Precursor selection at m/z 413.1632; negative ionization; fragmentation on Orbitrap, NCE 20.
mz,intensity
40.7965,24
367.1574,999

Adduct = [M+HCOO]-
Candidate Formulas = C20H21FN4O2 (+0.4 ppm), C21H25N2O2P (-1.0 ppm), C10H19F3N10O2 (+1.5 ppm), C9H24ClF3N8O2 (-3.5 ppm); 36 CHNOPSFCl formulas within 5 ppm
Formula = C20H21FN4O2
Fragments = 367.1574 C20H20FN4O2-
Smiles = c1(C(=O)N2CCCC(c3n[nH]c(C4CC4)n3)C2)oc2ccc(F)cc2c1C
